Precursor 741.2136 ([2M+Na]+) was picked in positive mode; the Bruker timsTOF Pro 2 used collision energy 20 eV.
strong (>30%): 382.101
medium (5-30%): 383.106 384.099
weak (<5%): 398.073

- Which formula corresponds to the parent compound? C15H19F2N3O3S
